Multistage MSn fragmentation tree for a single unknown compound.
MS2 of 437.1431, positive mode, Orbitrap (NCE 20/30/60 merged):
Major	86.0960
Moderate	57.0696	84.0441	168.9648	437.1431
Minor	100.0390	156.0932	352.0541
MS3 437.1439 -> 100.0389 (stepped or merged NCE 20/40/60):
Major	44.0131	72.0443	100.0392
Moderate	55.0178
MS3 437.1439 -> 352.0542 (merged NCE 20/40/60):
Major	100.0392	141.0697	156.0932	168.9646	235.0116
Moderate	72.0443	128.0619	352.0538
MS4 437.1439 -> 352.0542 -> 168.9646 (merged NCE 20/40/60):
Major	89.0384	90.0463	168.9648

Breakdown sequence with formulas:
C21H30BrN2O3+ -(C17H24BrNO)-> C4H6NO2+
C21H30BrN2O3+ -(C5H11N)-> C16H19BrNO3+ -(C9H13NO3)-> C7H6Br+
Ionization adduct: [M+H]+
What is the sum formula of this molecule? C21H29BrN2O3
Output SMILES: CC(C)CN1CC(C(=O)NCC2(c3ccc(Br)cc3)CCOCC2)CC1=O
